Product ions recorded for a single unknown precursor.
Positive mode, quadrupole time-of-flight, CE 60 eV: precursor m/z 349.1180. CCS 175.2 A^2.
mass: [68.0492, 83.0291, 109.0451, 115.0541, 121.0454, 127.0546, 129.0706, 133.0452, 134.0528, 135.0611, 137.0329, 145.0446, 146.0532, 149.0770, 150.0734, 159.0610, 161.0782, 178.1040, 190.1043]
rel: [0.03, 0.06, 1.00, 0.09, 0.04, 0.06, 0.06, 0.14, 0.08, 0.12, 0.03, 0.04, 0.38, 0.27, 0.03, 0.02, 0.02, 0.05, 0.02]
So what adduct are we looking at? [M+H]+. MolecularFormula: C15H16F4N2O3. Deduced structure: O=C(CO)N1CCC(c2ccc(F)cc2)C(NC(=O)C(F)(F)F)C1.
